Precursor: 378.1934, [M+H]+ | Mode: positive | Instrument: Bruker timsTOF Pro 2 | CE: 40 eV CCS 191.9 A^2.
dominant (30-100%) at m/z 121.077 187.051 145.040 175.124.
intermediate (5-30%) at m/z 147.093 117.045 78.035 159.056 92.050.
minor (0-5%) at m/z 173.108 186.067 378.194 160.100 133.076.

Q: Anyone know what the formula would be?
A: C21H23N5O2
Q: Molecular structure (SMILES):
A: Cc1cccc(N2CCC(NC(=O)c3c(-c4ccccn4)noc3C)CC2)n1
